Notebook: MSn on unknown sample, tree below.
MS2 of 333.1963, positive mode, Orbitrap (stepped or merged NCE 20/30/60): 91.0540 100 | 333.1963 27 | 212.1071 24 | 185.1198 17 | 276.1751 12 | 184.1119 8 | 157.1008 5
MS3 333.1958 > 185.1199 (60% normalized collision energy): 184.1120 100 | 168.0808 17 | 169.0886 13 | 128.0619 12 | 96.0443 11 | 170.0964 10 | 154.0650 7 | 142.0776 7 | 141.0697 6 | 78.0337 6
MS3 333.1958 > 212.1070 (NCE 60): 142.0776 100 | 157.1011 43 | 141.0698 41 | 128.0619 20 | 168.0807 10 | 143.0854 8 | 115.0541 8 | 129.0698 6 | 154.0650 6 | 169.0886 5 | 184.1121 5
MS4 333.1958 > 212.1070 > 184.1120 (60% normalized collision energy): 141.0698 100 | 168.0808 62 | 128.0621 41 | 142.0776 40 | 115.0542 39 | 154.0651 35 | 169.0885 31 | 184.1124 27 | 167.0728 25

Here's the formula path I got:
C22H25N2O+ -(C9H10NO)-> C13H15N+
C22H25N2O+ -(C8H11N)-> C14H14NO+ -(CO)-> C13H14N+
Question: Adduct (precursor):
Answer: [M+H]+
Question: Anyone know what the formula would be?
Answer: C22H24N2O
Question: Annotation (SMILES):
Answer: Cc1ccc(-c2cc(C(=O)N(C)Cc3ccccc3)c(C)[nH]2)cc1C
Question: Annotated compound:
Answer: N-benzyl-5-(3,4-dimethylphenyl)-N,2-dimethyl-1H-pyrrole-3-carboxamide
